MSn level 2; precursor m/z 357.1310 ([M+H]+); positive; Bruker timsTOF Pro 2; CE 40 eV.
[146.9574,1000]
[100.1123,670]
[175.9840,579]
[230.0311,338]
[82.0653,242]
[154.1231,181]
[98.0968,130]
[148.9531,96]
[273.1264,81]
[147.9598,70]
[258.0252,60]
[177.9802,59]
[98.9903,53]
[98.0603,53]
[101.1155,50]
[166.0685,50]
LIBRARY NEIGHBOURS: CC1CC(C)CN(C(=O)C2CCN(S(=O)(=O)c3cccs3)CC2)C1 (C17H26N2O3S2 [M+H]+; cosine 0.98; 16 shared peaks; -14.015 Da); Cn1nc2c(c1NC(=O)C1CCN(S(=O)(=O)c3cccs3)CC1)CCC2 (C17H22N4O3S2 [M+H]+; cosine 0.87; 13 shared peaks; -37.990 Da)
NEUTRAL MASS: 356.1228
FORMULA: C16H24N2O3S2
FRAGMENTS: 175.9840 C5H6NO2S2+, 146.9574 C4H3O2S2+, 100.1123 C6H14N+
SMILES: O=C(C1CCN(S(=O)(=O)c2cccs2)CC1)N1CCCCCC1
